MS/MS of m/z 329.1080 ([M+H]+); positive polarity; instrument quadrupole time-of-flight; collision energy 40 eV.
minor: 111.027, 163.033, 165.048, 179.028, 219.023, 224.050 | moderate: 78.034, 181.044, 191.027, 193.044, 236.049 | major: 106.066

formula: C16H16N4O2S
smiles: Cc1oc(C(N)=O)cc1-c1csc(NCCc2ccccn2)n1
